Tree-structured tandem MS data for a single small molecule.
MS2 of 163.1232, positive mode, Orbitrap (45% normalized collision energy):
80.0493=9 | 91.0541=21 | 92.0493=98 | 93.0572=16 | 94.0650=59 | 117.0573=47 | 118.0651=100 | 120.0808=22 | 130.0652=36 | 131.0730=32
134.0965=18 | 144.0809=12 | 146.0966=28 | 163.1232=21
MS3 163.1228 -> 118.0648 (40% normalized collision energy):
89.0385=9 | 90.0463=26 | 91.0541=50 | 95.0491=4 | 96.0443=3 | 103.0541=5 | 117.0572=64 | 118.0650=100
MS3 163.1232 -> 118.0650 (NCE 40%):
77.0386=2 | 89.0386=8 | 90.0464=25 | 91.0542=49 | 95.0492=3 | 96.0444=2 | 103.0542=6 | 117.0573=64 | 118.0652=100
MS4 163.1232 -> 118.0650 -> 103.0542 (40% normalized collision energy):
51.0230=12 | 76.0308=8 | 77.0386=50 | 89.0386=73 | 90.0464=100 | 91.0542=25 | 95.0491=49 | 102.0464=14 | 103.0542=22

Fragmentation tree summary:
C10H15N2+ -(C2H7N)-> C8H8N+ -(HN)-> C8H7+
{"adduct": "[M+H]+", "formula": "C10H14N2", "smiles": "c1cncc(C2CCCCN2)c1", "name": "3-(piperidin-2-yl)pyridine"}
